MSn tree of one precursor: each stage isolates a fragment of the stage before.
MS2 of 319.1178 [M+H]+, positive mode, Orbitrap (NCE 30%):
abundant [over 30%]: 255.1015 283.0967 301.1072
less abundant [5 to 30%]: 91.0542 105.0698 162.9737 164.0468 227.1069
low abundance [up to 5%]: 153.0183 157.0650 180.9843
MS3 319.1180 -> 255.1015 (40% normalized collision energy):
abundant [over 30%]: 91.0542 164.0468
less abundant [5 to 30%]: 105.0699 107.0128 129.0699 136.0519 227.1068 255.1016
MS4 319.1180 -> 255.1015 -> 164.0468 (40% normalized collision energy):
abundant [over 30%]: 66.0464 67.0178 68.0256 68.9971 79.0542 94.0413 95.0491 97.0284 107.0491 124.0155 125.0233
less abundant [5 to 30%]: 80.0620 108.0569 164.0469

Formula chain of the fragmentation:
C17H19O6+ -(CH4O3)-> C16H15O3+ -(C7H7)-> C9H8O3+
Candidate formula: C17H18O6
Structure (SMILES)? O=c1cc(CCc2ccccc2)oc2c1C(O)C(O)C(O)C2O
What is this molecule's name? Agarotetrol
